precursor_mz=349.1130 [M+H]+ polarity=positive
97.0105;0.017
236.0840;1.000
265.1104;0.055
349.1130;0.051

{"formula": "C18H21ClN2OS", "precursor_ion": "C18H22ClN2OS+", "smiles": "O=C(NCc1cccs1)N1CCCCC(c2ccc(Cl)cc2)C1", "instrument": "Orbitrap ID-X", "collision_energy": "NCE 20"}
